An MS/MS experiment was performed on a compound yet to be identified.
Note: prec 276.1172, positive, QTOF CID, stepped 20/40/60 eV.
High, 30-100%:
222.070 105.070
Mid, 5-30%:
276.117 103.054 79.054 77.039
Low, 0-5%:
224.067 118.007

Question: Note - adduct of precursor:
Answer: [M+H]+
Question: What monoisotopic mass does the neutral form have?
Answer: 275.1092
Question: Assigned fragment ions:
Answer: 222.070 C10H12N3OS+; 105.070 C8H9+; 103.054 C8H7+; 79.054 C6H7+; 77.039 C6H5+
Question: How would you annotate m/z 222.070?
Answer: C10H12N3OS+
Question: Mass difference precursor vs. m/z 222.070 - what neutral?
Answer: C4H6
Question: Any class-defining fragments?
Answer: 77.039 = phenyl
Question: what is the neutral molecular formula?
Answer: C14H17N3OS
Question: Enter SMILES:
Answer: CC=CCSc1n[nH]c(=O)n1CCc1ccccc1
